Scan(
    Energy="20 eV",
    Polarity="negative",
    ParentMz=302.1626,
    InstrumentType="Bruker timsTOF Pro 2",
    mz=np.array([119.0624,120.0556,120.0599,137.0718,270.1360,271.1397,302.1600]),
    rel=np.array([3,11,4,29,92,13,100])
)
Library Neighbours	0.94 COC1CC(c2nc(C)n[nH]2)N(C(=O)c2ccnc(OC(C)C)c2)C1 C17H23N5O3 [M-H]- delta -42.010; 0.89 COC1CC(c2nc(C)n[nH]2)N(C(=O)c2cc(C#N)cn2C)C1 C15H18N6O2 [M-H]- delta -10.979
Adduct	[M-H]-
Neutral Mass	303.1695
Candidate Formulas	C15H21N5O2 (+1.2 ppm), C12H25ClF3N3 (+3.2 ppm), C14H25NO6 (+5.6 ppm), C12H25N5O2S (-10.0 ppm); 14 CHNOPSFCl formulas within 10 ppm
Formula	C15H21N5O2
Fragments	270.1360 C14H16N5O-, 137.0718 C7H9N2O-, 120.0556 C6H6N3-, 119.0624 C7H7N2-
Rdbe	8
Smiles	c1(C2CC(OC)CN2C(=O)c2ccc(C)n2C)nc(C)n[nH]1
